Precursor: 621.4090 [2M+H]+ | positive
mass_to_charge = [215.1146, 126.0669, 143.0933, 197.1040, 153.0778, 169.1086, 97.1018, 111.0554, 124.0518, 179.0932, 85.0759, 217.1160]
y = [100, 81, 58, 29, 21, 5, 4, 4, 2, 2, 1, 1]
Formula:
C15H26N4O3
Total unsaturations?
5
State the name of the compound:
2-(cycloheptyloxy)-N-[3-(5-oxo-2,5-dihydro-1H-1,2,4-triazol-3-yl)propyl]propanamide
Can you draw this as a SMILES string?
CC(OC1CCCCCC1)C(=O)NCCCc1nc(=O)[nH][nH]1
Which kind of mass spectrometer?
Bruker timsTOF Pro 2
Collision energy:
60 eV
Collision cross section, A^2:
273.9
